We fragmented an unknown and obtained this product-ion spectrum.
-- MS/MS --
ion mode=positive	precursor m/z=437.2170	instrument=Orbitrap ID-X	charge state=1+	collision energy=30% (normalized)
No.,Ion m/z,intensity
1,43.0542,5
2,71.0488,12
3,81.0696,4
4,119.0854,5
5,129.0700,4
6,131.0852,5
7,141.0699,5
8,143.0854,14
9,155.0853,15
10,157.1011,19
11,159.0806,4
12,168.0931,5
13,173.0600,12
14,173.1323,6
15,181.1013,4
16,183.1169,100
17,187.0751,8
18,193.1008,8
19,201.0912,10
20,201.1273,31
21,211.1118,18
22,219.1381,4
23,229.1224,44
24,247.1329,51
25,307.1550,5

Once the [M+H]+ adduct is accounted for, M = 437.2170 - 1.0073 = 436.2097 Da.
Tolerance 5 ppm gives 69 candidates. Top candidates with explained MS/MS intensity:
C23H32O8 0.0 ppm, 98%
C17H25FN10O3 +0.5 ppm, 100%
C18H29N8O3P -0.7 ppm, 99%
C19H29ClN8O2 -1.1 ppm, 99%
Fragment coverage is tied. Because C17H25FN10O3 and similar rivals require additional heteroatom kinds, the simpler C23H32O8 is chosen (0.0 ppm; RDBE 8).
Main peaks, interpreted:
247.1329 C15H19O3+, loss of C8H14O5
229.1224 C15H17O2+, loss of C8H16O6
201.0912 C13H13O2+, loss of C10H20O6
173.0600 C11H9O2+, loss of C12H24O6
157.1011 C12H13+, loss of C11H20O8
143.0854 C11H11+, loss of C12H22O8
71.0488 C4H7O+, loss of C19H26O7
Fragment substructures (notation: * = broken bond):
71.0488 *C(=O)C(C)C
Structure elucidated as C(CCOC(C)=O)C(C)C1=C(COC(=O)C(C)C)CC2OC(=O)C(=C)C2C1OC(C)=O; its formula is C23H32O8.
Class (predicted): Prenol lipids / Terpene lactones
